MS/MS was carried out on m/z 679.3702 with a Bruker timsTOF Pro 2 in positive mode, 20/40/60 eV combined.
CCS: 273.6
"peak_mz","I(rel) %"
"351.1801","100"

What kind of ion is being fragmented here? [2M+Na]+
Formula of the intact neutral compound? C18H24N4O2
